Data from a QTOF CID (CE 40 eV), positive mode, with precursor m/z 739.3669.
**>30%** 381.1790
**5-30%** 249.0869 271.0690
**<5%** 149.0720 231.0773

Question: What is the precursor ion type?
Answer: [2M+Na]+
Question: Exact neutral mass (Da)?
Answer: 358.1893
Question: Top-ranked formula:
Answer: C20H26N2O4
Question: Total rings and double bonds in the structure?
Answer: 9
Question: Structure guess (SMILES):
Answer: O=C1CN(C(=O)CCC(=O)OC2CCCCCCC2)c2ccccc2N1
